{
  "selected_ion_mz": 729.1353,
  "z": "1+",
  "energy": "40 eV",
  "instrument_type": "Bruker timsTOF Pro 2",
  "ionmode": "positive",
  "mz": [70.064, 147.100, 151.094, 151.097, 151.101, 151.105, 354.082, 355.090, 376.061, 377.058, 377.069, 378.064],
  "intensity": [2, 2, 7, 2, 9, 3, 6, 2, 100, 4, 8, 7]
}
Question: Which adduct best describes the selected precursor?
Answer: [2M+Na]+
Question: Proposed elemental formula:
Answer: C16H16FNO5S
Question: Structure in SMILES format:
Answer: CC(O)CN(c1ccccc1)S(=O)(=O)c1ccc(F)c(C(=O)O)c1
